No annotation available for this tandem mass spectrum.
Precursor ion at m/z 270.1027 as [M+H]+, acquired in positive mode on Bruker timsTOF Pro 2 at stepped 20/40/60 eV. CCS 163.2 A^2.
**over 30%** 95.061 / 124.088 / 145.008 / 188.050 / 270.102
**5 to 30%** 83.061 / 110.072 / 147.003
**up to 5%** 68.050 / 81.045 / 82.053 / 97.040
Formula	C10H15N5O2S
Smiles	Cc1[nH]ncc1S(=O)(=O)N(C)Cc1cnn(C)c1
